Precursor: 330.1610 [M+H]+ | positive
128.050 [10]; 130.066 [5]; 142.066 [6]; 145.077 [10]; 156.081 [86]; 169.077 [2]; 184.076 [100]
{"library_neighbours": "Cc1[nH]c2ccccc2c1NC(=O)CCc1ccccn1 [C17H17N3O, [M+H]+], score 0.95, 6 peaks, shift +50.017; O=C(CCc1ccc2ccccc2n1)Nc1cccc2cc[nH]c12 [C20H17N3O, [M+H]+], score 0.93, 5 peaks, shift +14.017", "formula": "C21H19N3O", "fragments": "184.076 C12H10NO+, 156.081 C11H10N+, 145.077 C9H9N2+", "smiles": "c1cccc2ccc(CCC(=O)Nc3c(C)[nH]c4ccccc34)nc12", "name": "N-(2-methyl-1H-indol-3-yl)-3-(quinolin-2-yl)propanamide", "instrument": "Bruker timsTOF Pro 2", "collision_energy": "40 eV", "ccs": "182.9"}
